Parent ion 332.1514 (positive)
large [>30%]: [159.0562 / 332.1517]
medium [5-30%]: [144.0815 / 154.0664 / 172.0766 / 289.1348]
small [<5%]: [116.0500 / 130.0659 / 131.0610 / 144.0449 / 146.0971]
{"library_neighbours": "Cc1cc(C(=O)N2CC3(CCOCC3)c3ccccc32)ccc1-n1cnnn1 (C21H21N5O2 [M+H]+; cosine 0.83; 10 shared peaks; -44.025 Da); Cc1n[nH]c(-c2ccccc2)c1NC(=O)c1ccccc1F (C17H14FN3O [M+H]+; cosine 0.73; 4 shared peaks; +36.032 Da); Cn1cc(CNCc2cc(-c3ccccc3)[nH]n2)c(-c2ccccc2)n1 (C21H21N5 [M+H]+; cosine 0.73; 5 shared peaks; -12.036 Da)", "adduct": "[M+H]+", "neutral_mass": "331.1433", "formula": "C19H17N5O", "precursor_ion": "C19H18N5O+", "smiles": "Cc1nnnn1-c1ccc(C(=O)N2CC3(CC3)c3ccccc32)cc1", "instrument": "Bruker timsTOF Pro 2", "collision_energy": "20 eV"}
